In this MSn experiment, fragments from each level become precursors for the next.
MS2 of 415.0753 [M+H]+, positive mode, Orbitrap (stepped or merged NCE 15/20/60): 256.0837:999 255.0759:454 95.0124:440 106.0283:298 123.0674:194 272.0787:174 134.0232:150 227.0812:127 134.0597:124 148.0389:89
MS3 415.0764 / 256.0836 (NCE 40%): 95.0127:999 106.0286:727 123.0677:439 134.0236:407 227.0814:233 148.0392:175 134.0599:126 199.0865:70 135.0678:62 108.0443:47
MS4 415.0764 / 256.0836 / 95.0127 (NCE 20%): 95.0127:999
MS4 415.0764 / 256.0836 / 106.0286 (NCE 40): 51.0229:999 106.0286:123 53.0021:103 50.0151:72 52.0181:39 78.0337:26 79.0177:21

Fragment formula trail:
C20H16FN2O5S+, minus C6H4FO2S gives C14H12N2O3+, minus C8H8NO2 gives C6H4NO+
Which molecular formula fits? C20H15FN2O5S
Any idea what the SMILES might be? COc1ccc(Nc2oc(-c3ccco3)nc2S(=O)(=O)c2ccc(F)cc2)cc1
